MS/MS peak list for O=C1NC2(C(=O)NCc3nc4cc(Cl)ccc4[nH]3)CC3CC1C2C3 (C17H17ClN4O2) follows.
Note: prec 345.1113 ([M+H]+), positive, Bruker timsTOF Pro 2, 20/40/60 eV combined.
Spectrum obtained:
dominant, >30%: 345.1118,165.0217,136.0761
intermediate, 5-30%: 182.0483,93.0701,91.0546,138.0107,77.0389,95.0494
minor, <5%: 108.0811,80.0495,94.0674,67.0543,110.9998
